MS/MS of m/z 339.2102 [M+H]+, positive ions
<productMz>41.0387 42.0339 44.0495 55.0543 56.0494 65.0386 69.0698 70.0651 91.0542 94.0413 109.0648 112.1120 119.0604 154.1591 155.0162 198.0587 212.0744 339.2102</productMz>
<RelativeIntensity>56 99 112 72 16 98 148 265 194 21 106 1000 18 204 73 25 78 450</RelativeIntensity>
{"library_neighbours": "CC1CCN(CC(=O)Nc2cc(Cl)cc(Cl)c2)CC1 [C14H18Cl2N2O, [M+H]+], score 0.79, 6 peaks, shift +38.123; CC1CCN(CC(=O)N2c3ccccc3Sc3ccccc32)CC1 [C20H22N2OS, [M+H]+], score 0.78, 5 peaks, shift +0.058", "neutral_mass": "338.2028", "formula": "C18H30N2O2S", "rdbe": "5", "smiles": "Cc1cccc(S(=O)(=O)N(C)C(C)CCN2CCC(C)CC2)c1", "instrument": "Orbitrap ID-X, MSn scans merged into one pseudo-MS2", "collision_energy": "stepped or merged NCE 20/40/45/60"}
